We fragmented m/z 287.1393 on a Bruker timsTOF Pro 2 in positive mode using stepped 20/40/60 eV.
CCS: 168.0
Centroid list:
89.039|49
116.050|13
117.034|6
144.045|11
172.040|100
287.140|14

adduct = [M+H]+
fragments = 172.040 C10H6NO2+; 144.045 C9H6NO+; 116.050 C8H6N+; 89.039 C7H5+
formula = C16H18N2O3
smiles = CC1COCC(C)N1C(=O)c1ccc(-c2cnco2)cc1
